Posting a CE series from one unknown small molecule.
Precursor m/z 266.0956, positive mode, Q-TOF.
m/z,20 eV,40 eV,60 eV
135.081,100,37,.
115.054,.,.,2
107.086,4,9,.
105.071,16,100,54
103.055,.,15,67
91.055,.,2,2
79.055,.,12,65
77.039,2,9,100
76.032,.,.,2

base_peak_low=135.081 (C9H11O+); base_peak_high=77.039 (C6H5+)
ADDUCT	[M+H]+
FRAGMENTS	135.081 C9H11O+; 105.071 C8H9+; 103.055 C8H7+; 79.055 C6H7+; 77.039 C6H5+
FORMULA	C12H15N3O2S
SMILES	COc1ccc(C)cc1Cn1cnnc1S(C)=O
